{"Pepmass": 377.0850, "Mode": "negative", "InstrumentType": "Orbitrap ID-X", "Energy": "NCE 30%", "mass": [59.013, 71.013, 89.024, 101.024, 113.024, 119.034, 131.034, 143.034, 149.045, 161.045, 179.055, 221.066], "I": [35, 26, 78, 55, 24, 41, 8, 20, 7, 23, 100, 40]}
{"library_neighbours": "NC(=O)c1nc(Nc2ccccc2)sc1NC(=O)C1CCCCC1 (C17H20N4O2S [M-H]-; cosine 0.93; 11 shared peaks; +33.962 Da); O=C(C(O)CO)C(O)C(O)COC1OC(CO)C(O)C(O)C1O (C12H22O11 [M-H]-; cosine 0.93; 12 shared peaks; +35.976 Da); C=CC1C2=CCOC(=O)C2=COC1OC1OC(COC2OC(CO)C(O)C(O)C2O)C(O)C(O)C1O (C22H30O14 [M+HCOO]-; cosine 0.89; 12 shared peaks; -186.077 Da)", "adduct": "[M+Cl]-", "neutral_mass": "342.1162", "formula": "C12H22O11", "fragments": "179.055 C6H11O6-; 101.024 C4H5O3-; 89.024 C3H5O3-", "class": "Organic oxygen compounds / Organooxygen compounds", "smiles": "OCC1OC(OCC2OC(O)(CO)C(O)C2O)C(O)C(O)C1O", "name": "6-O-alpha-D-glucopyranosyl-beta-D-fructofuranose"}
